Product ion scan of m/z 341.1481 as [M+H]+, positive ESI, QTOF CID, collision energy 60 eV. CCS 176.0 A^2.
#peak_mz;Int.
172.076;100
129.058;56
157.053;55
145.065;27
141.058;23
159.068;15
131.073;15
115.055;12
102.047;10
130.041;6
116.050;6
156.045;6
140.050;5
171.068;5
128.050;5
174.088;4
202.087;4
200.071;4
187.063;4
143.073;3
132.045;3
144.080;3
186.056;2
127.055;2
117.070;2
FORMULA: C17H19F3N2O2
SMILES: CCN(CCC(F)(F)F)C(=O)c1cc2ccc(OC)cc2nc1C
